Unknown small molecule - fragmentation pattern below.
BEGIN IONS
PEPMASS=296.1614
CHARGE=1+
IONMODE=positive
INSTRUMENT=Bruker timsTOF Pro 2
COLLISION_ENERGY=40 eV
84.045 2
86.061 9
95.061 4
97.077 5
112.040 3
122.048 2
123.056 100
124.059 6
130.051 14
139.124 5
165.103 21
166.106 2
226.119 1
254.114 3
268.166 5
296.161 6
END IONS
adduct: [M+H]+
formula: C14H21N3O4
smiles: CCCn1nc(C)c(C(=O)N2CCOC(C(=O)O)C2)c1C
